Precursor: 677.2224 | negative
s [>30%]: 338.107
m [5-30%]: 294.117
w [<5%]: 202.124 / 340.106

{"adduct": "[2M-H]-", "neutral_mass": "339.1140", "formula": "C16H21NO5S", "fragments": "338.107 C16H20NO5S-; 294.117 C15H20NO3S-; 202.124 C13H16NO-", "smiles": "Cc1cc(C)cc(CCC(=O)N2CCS(=O)(=O)CC2C(=O)O)c1", "name": "4-[3-(3,5-dimethylphenyl)propanoyl]-1,1-dioxo-1lambda6-thiomorpholine-3-carboxylic acid", "instrument": "Bruker timsTOF Pro 2", "collision_energy": "20 eV", "ccs": "247.9"}
